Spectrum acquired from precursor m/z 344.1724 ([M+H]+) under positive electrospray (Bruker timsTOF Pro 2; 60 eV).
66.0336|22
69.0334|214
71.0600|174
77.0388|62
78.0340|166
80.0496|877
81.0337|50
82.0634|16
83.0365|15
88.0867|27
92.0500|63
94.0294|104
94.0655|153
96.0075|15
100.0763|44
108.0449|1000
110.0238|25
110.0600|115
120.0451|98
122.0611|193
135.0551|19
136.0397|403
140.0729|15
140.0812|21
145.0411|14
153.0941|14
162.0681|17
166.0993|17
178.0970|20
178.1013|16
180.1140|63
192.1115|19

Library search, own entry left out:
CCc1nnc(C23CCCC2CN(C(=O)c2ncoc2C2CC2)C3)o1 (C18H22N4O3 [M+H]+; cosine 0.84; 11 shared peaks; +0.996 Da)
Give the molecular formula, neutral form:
C17H21N5O3
Determine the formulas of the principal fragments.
136.0397 C7H6NO2+; 108.0449 C6H6NO+; 80.0496 C5H6N+
Predicted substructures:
amide, pyrrolidine, pyrimidine
Identify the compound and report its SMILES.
c1(C2CCN(C(=O)c3ncoc3C3CC3)C2)cc(O)nc(N(C)C)n1
